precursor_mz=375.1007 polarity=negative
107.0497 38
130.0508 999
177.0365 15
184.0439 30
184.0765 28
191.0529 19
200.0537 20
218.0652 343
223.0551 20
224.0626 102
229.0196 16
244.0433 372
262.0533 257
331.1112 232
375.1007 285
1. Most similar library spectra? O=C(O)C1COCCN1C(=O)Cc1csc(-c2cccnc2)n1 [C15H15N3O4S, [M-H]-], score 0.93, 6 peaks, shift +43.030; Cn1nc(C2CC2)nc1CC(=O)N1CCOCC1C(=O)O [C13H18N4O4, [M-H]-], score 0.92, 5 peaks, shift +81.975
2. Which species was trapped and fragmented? [M-H]-
3. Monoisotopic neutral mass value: 376.1093
4. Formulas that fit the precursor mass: C11H15ClF2N10O (-1.9 ppm), C16H22F2N2O2S2 (-2.9 ppm), C18H20N2O5S (-3.5 ppm), C11H22F2N4O4S2 (+7.8 ppm); 133 CHNOPSFCl formulas within 10 ppm
5. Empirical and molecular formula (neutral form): C18H20N2O5S
6. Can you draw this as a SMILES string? Cc1ccc(OCc2nc(CC(=O)N3CCOCC3C(=O)O)cs2)cc1
7. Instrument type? Bruker timsTOF Pro 2
8. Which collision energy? 20 eV
9. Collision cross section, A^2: 199.9
